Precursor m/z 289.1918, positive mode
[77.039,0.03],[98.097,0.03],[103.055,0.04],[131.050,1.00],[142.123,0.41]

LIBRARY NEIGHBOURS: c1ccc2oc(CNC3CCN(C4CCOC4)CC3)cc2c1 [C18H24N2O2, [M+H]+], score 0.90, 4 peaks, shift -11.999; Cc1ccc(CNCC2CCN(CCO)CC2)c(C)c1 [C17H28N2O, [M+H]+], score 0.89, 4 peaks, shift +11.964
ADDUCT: [M+H]+
FORMULA: C17H24N2O2
FRAGMENTS: 142.123 C8H16NO+; 131.050 C9H7O+; 103.055 C8H7+; 98.097 C6H12N+
DIAGNOSTIC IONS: 77.039 = phenyl
SMILES: c1cccc2cc(CNCC3CCN(CCO)CC3)oc12
INSTRUMENT: Bruker timsTOF Pro 2
COLLISION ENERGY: 40 eV
CCS: 164.3
